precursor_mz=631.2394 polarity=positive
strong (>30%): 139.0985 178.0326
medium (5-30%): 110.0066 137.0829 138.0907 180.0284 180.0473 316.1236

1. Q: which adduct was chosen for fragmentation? [2M+H]+
2. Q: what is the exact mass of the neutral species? 315.1154
3. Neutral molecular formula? C15H17N5OS
4. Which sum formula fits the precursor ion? C30H35N10O2S2+
5. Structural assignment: Cc1oc(-c2ccsc2)nc1CN1CCn2c(C)nnc2C1
6. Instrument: Bruker timsTOF Pro 2
7. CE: 60 eV
8. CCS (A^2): 240.1
